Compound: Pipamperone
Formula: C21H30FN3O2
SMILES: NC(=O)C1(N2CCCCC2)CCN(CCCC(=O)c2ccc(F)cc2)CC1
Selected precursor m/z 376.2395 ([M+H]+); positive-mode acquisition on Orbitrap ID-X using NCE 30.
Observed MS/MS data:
* MZ 98.0600 INT 669 <C5H8NO+>
* MZ 138.1277 INT 43 <C9H16N+>
* MZ 165.0710 INT 999 <C10H10FO+>
* MZ 194.0975 INT 78 <C11H13FNO+>
* MZ 262.1233 INT 79 <C15H17FNO2+>
* MZ 291.1501 INT 654 <C16H20FN2O2+>
* MZ 331.2178 INT 85 <C20H28FN2O+>
* MZ 376.2390 INT 88 <C21H31FN3O2+>
